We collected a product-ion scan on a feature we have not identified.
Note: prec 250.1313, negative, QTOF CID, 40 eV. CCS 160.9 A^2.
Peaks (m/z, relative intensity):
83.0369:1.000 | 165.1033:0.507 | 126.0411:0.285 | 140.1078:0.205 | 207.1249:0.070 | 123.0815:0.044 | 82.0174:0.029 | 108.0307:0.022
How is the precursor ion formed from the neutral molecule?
[M-H]-
So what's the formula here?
C11H17N5O2
Best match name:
4-(3-cyclopentylpropanamido)-1H-1,2,3-triazole-5-carboxamide
Candidate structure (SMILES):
n1[nH]nc(C(N)=O)c1NC(=O)CCC1CCCC1
